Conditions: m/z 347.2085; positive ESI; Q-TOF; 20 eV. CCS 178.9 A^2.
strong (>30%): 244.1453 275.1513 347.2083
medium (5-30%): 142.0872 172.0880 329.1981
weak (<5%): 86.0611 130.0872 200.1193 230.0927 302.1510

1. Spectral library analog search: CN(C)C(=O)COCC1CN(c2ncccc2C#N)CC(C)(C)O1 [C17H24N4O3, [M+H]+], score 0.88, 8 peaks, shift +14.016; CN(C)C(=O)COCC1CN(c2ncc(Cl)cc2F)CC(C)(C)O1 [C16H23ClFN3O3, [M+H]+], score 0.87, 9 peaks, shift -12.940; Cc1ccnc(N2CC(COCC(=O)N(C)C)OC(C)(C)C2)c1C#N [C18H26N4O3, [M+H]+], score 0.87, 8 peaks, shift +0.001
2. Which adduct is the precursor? [M+H]+
3. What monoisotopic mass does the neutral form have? 346.2005
4. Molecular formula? C18H26N4O3
5. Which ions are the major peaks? 329.1981 C18H25N4O2+; 275.1513 C14H19N4O2+; 244.1453 C14H18N3O+
6. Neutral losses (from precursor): H2O (water) to 329.1981
7. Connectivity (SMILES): Cc1ccc(N2CC(COCC(=O)N(C)C)OC(C)(C)C2)nc1C#N
